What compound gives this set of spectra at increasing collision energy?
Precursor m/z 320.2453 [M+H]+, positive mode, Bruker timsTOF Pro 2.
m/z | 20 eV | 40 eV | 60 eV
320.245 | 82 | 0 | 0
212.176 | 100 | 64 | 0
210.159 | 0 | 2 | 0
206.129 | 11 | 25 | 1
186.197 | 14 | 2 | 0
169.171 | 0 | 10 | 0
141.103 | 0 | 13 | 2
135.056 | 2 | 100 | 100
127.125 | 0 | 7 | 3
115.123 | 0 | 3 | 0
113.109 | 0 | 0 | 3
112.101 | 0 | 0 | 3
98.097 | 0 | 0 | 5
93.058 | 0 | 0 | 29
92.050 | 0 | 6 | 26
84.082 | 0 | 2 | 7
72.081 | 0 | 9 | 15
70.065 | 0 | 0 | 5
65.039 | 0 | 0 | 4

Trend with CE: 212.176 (C11H22N3O+) dominant early, 135.056 (C7H7N2O+) dominant late.
1. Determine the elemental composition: C17H29N5O
2. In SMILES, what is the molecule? C(NC(=O)NCc1cccnc1)C(C)CN1CCN(CC)CC1
